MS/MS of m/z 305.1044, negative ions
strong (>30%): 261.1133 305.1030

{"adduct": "[M-H]-", "neutral_mass": "306.1117", "formula": "C17H14N4O2", "fragments": "261.1133 C16H13N4-", "neutral_losses": "CO2 (carbon dioxide) to 261.1133", "smiles": "Cc1ccc(C(=O)O)cc1Nc1nccc(-c2cccnc2)n1", "instrument": "Orbitrap ID-X", "collision_energy": "NCE 20"}
